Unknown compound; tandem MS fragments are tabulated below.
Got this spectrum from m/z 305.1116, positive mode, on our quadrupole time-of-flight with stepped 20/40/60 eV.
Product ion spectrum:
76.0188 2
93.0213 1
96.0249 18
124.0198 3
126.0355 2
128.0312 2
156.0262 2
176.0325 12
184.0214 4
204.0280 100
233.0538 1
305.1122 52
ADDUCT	[M+H]+
FORMULA	C13H15F3N2O3
NAME	N-[(oxolan-3-yl)methyl]-2-(2,2,2-trifluoroethoxy)pyridine-3-carboxamide
SMILES	O=C(NCC1CCOC1)c1cccnc1OCC(F)(F)F
